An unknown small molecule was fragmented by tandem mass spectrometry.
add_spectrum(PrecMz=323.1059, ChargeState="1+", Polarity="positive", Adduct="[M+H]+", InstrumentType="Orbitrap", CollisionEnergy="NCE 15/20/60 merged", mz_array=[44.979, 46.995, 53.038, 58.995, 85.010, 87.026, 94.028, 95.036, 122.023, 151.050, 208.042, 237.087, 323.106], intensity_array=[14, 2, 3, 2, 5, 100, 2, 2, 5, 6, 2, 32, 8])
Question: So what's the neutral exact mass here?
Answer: 322.0987
Question: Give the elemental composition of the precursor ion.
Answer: C15H19N2O4S+
Question: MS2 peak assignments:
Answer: 237.087 C11H13N2O4+, 151.050 C7H7N2O2+, 122.023 C6H4NO2+, 87.026 C4H7S+, 44.979 CHS+
Question: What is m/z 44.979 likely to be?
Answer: CHS+
Question: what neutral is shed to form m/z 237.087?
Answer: C4H6S
Question: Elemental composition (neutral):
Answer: C15H18N2O4S
Question: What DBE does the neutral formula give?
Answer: 8
Question: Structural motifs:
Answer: ester; amide; methoxy; thioether; pyridine
Question: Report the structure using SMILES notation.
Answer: COC(=O)C1CN(C(=O)c2ccnc(OC3CCSC3)c2)C1
